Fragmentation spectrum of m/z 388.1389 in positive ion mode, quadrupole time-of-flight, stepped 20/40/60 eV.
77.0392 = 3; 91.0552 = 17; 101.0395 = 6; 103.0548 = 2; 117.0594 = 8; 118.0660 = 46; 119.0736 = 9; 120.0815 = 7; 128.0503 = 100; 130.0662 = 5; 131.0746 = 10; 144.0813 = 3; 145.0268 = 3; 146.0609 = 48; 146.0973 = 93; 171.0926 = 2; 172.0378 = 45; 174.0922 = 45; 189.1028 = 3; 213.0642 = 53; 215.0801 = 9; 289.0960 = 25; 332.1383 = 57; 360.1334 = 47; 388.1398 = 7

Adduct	[M+H]+
Formula	C19H16F3N5O
Smiles	C1Cc2ccccc2N1C(=O)C(C)n1nnc(-c2cccc(C(F)(F)F)c2)n1
